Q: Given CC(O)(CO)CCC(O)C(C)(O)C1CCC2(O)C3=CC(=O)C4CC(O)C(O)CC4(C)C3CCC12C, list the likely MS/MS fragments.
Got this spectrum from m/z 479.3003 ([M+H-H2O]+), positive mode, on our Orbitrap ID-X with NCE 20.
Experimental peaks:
```
1) 115.0755:24 C6H11O2+
2) 163.0390:98
3) 301.1805:100 C19H25O3+
4) 443.2799:44 C27H39O5+
5) 461.2901:19 C27H41O6+
```
